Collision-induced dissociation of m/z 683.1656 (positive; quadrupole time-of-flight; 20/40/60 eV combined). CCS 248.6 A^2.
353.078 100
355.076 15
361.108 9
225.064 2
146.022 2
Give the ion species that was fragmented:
[2M+Na]+
Assigned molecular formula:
C16H15ClN4O2
Suggested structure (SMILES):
O=C(Nc1ncccc1Cl)C1CCCN1C(=O)c1ccccn1
